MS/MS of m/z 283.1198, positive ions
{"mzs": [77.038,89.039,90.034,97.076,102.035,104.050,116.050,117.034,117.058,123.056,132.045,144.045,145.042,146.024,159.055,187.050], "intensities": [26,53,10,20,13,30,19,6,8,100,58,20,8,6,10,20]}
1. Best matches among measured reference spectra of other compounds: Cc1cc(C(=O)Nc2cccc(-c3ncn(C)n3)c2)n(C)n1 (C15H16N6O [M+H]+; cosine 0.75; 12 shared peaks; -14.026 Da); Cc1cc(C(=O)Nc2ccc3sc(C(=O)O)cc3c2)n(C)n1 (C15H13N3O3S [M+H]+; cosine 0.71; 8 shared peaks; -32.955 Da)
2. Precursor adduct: [M+H]+
3. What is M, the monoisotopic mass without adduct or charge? 282.1117
4. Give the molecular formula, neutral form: C15H14N4O2
5. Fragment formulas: 123.056 C6H7N2O+, 104.050 C7H6N+, 77.038 C6H5+
6. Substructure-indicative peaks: 77.038 = phenyl
7. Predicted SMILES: Cc1cc(C(=O)Nc2cccc(-c3ncco3)c2)n(C)n1
8. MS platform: Bruker timsTOF Pro 2
9. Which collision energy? 60 eV
10. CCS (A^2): 171.2
